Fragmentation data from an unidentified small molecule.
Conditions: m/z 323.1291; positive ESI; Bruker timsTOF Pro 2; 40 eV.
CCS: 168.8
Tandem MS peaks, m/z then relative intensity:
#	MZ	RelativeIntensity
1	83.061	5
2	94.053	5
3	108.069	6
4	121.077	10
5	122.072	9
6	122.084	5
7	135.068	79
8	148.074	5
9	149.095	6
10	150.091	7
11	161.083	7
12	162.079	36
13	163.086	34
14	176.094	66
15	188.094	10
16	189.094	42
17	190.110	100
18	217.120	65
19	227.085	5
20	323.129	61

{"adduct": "[M+H]+", "precursor_ion": "C13H19N6O2S+", "fragments": "190.110 C9H12N5+; 176.094 C8H10N5+; 135.068 C6H7N4+", "formula": "C13H18N6O2S", "groups": "aniline nitrogen, sulfonamide, piperazine", "name": "1-(cyclopropanesulfonyl)-4-{3-methyl-[1,2,4]triazolo[4,3-b]pyridazin-6-yl}piperazine", "smiles": "Cc1nnc2ccc(N3CCN(S(=O)(=O)C4CC4)CC3)nn12"}
